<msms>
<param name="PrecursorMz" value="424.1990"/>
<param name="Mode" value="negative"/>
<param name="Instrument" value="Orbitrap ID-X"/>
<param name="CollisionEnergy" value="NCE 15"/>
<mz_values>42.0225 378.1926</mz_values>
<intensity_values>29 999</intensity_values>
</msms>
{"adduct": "[M+HCOO]-", "formula": "C21H25N5O2", "neutral_losses": "CH2O2 (formic acid from the adduct) to 378.1926", "smiles": "Cc1cc(CC(=O)NC2CC(Cn3ccnc3-c3ccccc3)CC2O)n[nH]1"}
